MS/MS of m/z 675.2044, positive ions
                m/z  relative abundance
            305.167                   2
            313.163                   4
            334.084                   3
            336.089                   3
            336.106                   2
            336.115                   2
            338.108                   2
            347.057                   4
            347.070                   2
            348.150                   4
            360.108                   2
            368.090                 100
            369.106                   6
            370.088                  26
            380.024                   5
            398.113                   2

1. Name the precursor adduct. [2M+H]+
2. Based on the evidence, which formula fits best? C16H19NO5S
3. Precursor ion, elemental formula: C32H39N2O10S2+
4. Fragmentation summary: 336.089 C16H18NO5S+
5. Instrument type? Bruker timsTOF Pro 2
6. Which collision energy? 20 eV
7. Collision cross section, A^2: 253.5
